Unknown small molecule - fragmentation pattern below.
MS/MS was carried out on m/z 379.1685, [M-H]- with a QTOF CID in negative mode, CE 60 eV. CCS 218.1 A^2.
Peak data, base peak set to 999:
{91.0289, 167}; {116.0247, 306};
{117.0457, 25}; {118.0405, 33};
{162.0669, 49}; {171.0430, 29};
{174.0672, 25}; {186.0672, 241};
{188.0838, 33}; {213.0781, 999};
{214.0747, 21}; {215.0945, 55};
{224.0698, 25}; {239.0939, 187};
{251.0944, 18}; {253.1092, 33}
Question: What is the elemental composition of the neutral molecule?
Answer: C20H21FN6O
Question: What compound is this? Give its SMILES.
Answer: CCc1cc(=O)[nH]c(-c2ccc(NC3CCN(c4ncccc4F)C3)nc2)n1
